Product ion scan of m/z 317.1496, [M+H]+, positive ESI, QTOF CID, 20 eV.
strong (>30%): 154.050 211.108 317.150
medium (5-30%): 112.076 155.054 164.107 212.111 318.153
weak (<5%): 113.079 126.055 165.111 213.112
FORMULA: C17H20N2O4
RDBE: 9
SMILES: CC1CN(C(=O)CCN2C(=O)CCC2=O)Cc2ccccc2O1
